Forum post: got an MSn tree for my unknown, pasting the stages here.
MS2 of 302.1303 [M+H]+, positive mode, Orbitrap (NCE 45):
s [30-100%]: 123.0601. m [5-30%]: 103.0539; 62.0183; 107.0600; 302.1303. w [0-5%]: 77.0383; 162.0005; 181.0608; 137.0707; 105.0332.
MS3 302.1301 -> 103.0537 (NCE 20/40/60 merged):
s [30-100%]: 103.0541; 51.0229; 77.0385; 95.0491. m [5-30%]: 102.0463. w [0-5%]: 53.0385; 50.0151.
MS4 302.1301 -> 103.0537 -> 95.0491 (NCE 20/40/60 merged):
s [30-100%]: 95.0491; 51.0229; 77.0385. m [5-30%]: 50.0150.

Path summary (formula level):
C16H17FN3O2+ -(C8H10FN3O2)-> C8H7+
FORMULA	C16H16FN3O2
SMILES	c1(CCNC(=O)c2cc3c(nn2)CCOC3)ccc(F)cc1
